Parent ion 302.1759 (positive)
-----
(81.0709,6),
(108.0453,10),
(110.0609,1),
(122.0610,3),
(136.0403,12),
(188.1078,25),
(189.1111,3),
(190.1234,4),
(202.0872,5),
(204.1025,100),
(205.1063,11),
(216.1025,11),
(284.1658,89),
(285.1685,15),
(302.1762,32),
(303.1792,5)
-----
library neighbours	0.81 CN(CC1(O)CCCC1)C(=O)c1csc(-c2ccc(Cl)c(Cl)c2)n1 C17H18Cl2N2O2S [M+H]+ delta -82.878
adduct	[M+H]+
neutral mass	301.1678
candidate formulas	C15H24FNO4 (-1.0 ppm), C9H25FN5O3P (+2.4 ppm), C18H23NO3 (+2.8 ppm), C16H25F2NS (+3.5 ppm); 17 CHNOPSFCl formulas within 10 ppm
formula	C18H23NO3
smiles	C1C=CCC1C(=O)Nc1ccc(OC2CCCCC2O)cc1
instrument	Bruker timsTOF Pro 2
collision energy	20 eV
ccs	181.6
